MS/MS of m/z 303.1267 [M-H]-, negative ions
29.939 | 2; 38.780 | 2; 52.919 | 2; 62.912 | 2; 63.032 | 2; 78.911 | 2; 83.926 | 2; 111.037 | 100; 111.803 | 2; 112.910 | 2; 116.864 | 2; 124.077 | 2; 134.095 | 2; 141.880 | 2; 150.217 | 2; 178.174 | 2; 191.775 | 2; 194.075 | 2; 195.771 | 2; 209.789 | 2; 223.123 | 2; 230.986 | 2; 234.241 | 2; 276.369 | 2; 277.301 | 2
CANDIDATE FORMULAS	C15H17FN4O2 (+1.4 ppm), C9H19F3N4O4 (-6.1 ppm), C12H21FN4O2S (-9.7 ppm); 35 CHNOPSFCl formulas within 10 ppm
FORMULA	C15H17FN4O2
FRAGMENTS	111.037 C5H4FN2-
GROUPS	urea; pyridine; aryl fluoride
NAME	1-(3-fluoropyridin-4-yl)-3-{[6-(propan-2-yloxy)pyridin-3-yl]methyl}urea
SMILES	N(Cc1ccc(OC(C)C)nc1)C(=O)Nc1ccncc1F
INSTRUMENT	Bruker timsTOF Pro 2
COLLISION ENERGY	20 eV
CCS	190.1
